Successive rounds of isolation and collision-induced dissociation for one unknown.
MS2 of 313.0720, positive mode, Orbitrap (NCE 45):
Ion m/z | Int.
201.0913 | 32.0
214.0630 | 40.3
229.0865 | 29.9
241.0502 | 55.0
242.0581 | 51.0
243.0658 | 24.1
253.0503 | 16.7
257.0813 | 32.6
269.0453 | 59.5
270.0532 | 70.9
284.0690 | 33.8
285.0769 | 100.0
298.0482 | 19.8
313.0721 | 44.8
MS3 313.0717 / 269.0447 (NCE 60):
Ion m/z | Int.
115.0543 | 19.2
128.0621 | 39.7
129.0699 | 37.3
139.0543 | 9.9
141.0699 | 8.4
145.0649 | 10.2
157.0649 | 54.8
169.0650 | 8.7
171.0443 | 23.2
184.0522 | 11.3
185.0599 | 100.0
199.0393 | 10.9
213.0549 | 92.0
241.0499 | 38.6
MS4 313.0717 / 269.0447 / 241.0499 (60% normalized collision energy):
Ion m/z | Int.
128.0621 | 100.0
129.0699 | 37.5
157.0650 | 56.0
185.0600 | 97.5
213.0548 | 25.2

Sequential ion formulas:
C17H13O6+, minus C2H4O gives C15H9O5+, minus CO gives C14H9O4+
Q: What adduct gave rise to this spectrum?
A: [M+H]+
Q: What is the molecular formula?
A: C17H12O6
Q: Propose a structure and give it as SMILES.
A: COc1cc2c(c3oc(=O)c4c(c13)CCC4=O)C1C=COC1O2
Q: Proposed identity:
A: AFLATOXIN B1
Q: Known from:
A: Homo sapiens
